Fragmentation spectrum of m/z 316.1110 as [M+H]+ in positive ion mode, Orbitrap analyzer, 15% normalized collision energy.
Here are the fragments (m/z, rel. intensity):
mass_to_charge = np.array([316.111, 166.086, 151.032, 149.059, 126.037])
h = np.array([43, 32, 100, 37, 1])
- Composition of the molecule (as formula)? C16H17N3O2S
- Assigned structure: COc1c(C)cccc1C(=O)NC(=S)Nc1cccc(C)n1
